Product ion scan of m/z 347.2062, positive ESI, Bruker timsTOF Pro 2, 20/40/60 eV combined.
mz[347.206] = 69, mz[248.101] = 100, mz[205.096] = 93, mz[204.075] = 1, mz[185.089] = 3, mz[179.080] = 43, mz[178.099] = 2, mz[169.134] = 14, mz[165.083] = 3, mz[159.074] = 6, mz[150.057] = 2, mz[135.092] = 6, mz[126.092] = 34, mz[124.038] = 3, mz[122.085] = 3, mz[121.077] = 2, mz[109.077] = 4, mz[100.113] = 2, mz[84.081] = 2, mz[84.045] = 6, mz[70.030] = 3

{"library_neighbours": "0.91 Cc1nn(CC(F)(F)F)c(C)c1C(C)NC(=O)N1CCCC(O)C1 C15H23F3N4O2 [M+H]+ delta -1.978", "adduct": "[M+H]+", "formula": "C16H25F3N4O", "smiles": "Cc1nn(CC(F)(F)F)c(C)c1C(C)NC(=O)N(C(C)C)C1CC1"}
